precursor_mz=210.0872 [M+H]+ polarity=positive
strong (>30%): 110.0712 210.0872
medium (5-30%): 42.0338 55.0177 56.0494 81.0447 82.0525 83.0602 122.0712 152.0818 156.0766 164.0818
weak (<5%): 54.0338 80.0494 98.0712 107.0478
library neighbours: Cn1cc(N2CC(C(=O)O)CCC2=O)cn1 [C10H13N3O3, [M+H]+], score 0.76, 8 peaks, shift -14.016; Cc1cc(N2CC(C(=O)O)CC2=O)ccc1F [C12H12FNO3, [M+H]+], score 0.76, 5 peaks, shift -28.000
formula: C9H11N3O3
neutral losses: CH2O2 (formic acid (or H2O + CO)) to 164.0818
smiles: n12nc(C)cc1N(CC(=O)O)C(=O)CC2
instrument: Orbitrap ID-X, MSn scans merged into one pseudo-MS2
collision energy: merged NCE 20/40/45/60
